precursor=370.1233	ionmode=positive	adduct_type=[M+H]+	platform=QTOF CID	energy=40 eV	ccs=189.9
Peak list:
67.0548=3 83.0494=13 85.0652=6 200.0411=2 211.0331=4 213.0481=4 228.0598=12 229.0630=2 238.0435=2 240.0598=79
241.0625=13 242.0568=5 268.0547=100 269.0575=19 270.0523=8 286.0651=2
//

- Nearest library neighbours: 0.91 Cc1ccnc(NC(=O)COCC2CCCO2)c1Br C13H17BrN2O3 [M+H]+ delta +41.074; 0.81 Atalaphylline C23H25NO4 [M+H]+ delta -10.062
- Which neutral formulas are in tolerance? C19H19N3O3S (+3.6 ppm), C16H21ClFN5S (-8.1 ppm), C13H24ClN3O5S (+9.5 ppm); 101 CHNOPSFCl formulas within 10 ppm
- So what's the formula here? C19H19N3O3S
- Precursor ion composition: C19H20N3O3S+
- What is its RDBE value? 12
- Please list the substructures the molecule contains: amide; benzene ring; pyridine; thiazole
- Which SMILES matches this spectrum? O=C(COCC1CCOC1)Nc1ccc(-c2nc3ccccc3s2)cn1
- What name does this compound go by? N-[5-(1,3-benzothiazol-2-yl)pyridin-2-yl]-2-[(oxolan-3-yl)methoxy]acetamide
